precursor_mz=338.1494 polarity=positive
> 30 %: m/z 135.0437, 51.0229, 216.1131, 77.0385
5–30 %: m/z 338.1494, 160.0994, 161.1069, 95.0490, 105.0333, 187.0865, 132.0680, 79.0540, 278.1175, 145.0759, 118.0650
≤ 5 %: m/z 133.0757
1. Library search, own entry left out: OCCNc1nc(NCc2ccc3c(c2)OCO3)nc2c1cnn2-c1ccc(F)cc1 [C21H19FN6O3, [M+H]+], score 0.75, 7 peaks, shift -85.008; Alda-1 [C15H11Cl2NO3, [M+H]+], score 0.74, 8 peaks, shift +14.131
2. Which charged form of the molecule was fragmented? [M+H]+
3. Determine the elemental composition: C19H19N3O3
4. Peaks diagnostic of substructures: 135.0437 = methylenedioxybenzyl or methoxybenzoyl, 77.0385 = phenyl
5. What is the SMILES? c1ccc2c(NC(=O)NCc3ccc4c(c3)OCO4)cn(CC)c2c1
6. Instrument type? Orbitrap ID-X, MSn scans merged into one pseudo-MS2
7. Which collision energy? NCE 15/20/40/60 merged
